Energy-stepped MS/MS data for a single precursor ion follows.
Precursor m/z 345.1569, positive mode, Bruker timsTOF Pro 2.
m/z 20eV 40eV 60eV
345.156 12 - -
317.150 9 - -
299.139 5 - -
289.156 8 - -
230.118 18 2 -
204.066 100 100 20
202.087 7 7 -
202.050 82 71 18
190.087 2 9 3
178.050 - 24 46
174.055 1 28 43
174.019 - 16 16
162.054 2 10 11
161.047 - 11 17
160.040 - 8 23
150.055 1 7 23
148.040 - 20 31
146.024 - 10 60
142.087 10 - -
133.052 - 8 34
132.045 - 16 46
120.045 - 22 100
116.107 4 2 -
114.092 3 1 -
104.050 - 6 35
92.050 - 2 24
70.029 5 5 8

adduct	[M+Na]+
fragments	230.118 C14H16NO2+, 133.052 C8H7NO+, 132.045 C8H6NO+, 120.045 C7H6NO+, 104.050 C7H6N+, 92.050 C6H6N+
formula	C20H22N2O2
smiles	Cc1cc2cc(CNC3CCOC3c3cccnc3)oc2cc1C
